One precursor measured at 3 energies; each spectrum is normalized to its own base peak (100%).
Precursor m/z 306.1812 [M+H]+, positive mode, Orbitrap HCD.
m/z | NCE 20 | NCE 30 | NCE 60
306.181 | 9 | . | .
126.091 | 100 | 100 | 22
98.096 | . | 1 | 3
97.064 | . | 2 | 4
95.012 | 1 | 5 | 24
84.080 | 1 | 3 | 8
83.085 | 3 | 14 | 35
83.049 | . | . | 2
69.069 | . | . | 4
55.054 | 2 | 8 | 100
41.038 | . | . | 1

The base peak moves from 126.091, C7H12NO+, at the lowest energy to 55.054, C4H7+, at the highest.
Write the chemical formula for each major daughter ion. 126.091 C7H12NO+, 95.012 C5H3O2+, 83.085 C6H11+, 55.054 C4H7+. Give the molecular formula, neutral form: C16H23N3O3. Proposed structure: CC1CCN(C(=O)N2CCN(C(=O)c3ccco3)CC2)CC1.
